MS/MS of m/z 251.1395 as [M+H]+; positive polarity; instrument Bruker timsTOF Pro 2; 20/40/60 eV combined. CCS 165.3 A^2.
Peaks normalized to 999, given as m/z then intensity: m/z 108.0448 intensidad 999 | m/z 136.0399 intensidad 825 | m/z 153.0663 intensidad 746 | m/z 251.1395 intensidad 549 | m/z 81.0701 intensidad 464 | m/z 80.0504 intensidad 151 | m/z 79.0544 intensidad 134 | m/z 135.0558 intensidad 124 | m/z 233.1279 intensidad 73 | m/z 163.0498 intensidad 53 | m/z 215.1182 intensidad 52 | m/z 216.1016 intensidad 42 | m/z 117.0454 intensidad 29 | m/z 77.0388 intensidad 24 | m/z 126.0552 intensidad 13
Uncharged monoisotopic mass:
250.1317
Which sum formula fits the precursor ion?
C13H19N2O3+
The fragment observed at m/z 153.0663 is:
C7H9N2O2+
Identify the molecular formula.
C13H18N2O3
Canonical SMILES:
Cc1cc(O)nc(C(=O)NC2CC(O)C2(C)C)c1
Putative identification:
6-hydroxy-N-(3-hydroxy-2,2-dimethylcyclobutyl)-4-methylpyridine-2-carboxamide
